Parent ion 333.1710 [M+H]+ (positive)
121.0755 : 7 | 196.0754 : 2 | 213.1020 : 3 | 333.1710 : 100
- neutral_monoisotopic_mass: 332.1637
- Which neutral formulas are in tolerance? C20H20N4O (0.0 ppm), C14H25ClF4N2 (-1.6 ppm), C17H29FOS2 (-2.0 ppm), C17H26F2O2S (+4.7 ppm); 23 CHNOPSFCl formulas within 5 ppm
- Neutral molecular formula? C20H20N4O
- Precursor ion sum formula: C20H21N4O+
- Which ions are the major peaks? 213.1020 C13H13N2O+, 121.0755 C7H9N2+
- Write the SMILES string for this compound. O=C(NC1CCc2nc[nH]c2C1)c1cc(C2CC2)nc2ccccc12
- Instrument: Orbitrap ID-X
- CE: NCE 20%
